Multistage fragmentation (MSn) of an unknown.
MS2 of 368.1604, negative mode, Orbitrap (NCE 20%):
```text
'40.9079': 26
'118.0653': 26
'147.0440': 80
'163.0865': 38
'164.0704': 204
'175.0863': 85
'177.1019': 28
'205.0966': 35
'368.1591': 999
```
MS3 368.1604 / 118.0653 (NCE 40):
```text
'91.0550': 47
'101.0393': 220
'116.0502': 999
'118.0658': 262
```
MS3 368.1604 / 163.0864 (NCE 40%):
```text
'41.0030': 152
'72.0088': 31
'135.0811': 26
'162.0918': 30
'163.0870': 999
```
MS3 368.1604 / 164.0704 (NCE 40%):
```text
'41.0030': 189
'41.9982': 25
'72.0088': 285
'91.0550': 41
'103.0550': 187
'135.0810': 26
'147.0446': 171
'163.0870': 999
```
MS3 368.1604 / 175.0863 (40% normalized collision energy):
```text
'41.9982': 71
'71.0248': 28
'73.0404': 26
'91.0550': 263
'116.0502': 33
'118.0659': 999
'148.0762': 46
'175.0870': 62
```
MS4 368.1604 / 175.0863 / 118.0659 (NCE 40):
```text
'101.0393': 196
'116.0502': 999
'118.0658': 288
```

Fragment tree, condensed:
C20H22N3O4-, minus C12H14N2O4 gives C8H8N-
{"adduct": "[M-H]-", "formula": "C20H23N3O4", "smiles": "O=C(Cn1nc2c(cc1=O)CCCCC2)NC(Cc1ccccc1)C(=O)O"}
